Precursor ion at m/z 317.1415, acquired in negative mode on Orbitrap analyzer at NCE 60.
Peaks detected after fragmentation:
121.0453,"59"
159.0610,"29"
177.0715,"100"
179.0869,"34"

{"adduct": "[M-H]-", "precursor_ion": "C16H18FN4O2-", "fragments": "159.0610 C11H8F-, 121.0453 C8H6F-", "formula": "C16H19FN4O2", "smiles": "CCn1cnnc1NC(=O)C1(c2cccc(F)c2)CCOCC1"}
